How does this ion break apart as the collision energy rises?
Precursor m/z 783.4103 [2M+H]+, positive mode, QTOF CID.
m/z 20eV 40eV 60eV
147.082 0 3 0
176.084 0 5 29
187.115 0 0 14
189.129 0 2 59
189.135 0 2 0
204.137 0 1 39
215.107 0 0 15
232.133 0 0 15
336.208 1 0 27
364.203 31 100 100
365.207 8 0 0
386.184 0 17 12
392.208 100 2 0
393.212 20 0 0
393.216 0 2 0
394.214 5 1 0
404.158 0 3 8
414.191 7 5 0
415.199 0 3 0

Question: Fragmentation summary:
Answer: 392.208 C22H26N5O2+, 232.133 C14H18NO2+, 215.107 C14H15O2+, 204.137 C13H18NO+, 189.129 C13H17O+
Question: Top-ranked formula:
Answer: C22H25N5O2
Question: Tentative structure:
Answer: c1(C2CCN(C(=O)Cn3nnc(-c4ccccc4)n3)C2(C)C)cccc(OC)c1
